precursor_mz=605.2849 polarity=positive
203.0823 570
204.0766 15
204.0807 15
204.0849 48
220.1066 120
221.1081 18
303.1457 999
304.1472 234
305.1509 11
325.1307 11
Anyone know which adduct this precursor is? [2M+H]+
Top-ranked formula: C15H18N4O3
Exercise: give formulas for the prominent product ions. 303.1457 C15H19N4O3+; 220.1066 C11H14N3O2+; 203.0823 C11H11N2O2+
SMILES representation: c1ccc(C(NC(=O)NC2CC2)c2noc(C)n2)c(OC)c1
Known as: 3-cyclopropyl-1-[(2-methoxyphenyl)(5-methyl-1,2,4-oxadiazol-3-yl)methyl]urea
Which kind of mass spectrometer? Bruker timsTOF Pro 2
Collision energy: 20 eV
Collision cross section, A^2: 245.6
